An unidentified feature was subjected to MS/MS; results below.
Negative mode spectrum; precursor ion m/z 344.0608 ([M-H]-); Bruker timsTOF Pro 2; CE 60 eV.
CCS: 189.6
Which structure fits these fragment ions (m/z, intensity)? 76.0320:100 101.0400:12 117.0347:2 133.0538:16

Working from [M-H]-: M = 344.0608 + 1.0073 = 345.0681 Da.
Formula: C17H15NO5S, +2.8 ppm, RDBE 11 (one of 93 candidates at 10 ppm).
Fragment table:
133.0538 C8H7NO-, loss of C9H7O4S
101.0400 C8H5-, loss of C9H9NO5S
76.0320 C6H4-, loss of C11H10NO5S
Record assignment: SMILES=CN(C(=O)c1ccc(C(=O)O)cc1)C1CS(=O)(=O)c2ccccc21; formula=C17H15NO5S
Stereoisomers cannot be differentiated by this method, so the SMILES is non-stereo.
